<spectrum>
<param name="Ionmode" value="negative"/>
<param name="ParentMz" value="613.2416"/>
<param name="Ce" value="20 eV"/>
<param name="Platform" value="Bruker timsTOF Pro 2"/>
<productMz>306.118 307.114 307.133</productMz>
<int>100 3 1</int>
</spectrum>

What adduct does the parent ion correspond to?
[2M-H]-
Give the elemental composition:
C16H21NO3S
Assign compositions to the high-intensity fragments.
306.118 C16H20NO3S-
